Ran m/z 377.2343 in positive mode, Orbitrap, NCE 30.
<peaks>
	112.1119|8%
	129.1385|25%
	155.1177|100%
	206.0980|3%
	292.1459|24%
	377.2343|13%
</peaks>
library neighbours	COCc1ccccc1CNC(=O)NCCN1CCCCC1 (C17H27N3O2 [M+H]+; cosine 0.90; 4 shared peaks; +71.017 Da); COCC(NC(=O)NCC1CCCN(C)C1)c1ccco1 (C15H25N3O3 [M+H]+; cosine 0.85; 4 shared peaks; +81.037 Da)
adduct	[M+H]+
candidate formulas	C20H29FN4O2 (-1.1 ppm), C11H31F2N8O2P (-1.4 ppm), C15H29F5N4O (+2.3 ppm), C21H33N2O2P (-2.5 ppm), C13H26F2N10O (+3.0 ppm); 19 CHNOPSFCl formulas within 5 ppm
formula	C20H29FN4O2
fragments	292.1459 C15H19FN3O2+; 206.0980 C12H13FNO+; 155.1177 C8H15N2O+; 129.1385 C7H17N2+; 112.1119 C7H14N+
neutral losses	C5H11N (piperidine) to 292.1459
rdbe	8
smiles	O=C(NCCN1CCCCC1)NC1CCN(C(=O)c2ccccc2F)CC1
